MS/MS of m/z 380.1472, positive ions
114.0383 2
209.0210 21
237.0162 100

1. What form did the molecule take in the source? [M+H]+
2. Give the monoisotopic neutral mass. 379.1388
3. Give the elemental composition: C18H25N3O2S2
4. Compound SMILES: CC(CO)N(CC1CCC1)C(=O)c1cc2sc(N3CCCC3)nc2s1
5. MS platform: Bruker timsTOF Pro 2
6. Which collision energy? 40 eV
7. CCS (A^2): 194.8
